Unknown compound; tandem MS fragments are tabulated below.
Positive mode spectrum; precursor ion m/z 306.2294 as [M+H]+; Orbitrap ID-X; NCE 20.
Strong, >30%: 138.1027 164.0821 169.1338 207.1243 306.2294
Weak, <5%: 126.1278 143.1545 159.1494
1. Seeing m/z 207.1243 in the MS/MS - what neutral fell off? C6H13N
2. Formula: C16H27N5O
3. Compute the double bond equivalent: 6
4. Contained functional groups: amide, tertiary amine, piperidine, pyrazole
5. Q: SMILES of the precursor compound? c1(C)nn2c(c1C(=O)NCCN1CCCC(C)C1)NCCC2
